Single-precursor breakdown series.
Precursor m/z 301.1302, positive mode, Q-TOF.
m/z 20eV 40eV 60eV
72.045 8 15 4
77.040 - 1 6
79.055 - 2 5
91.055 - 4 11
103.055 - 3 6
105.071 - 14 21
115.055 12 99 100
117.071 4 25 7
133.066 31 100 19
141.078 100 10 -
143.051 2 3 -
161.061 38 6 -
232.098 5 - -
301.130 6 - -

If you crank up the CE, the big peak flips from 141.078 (C5H9N4O+) to 115.055 (C9H7+).
1. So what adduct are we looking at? [M+H]+
2. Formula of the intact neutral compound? C15H16N4O3
3. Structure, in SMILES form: O=C(CCn1ccnn1)NC1CC(C(=O)O)c2ccccc21
